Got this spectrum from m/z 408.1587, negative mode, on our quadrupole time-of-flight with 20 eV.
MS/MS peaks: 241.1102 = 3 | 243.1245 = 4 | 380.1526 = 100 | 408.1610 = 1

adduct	[M-H]-
candidate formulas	C20H20FN7O2 (-0.7 ppm), C11H27F3N7O2PS (+5.6 ppm), C11H27Cl2F2N9O (-5.8 ppm); 123 CHNOPSFCl formulas within 10 ppm
formula	C20H20FN7O2
groups	amide, tertiary amine, benzene ring, piperazine, aryl fluoride
smiles	O=C(CN1CCN(C(=O)c2cccc(-n3cnnn3)c2)CC1)Nc1cccc(F)c1
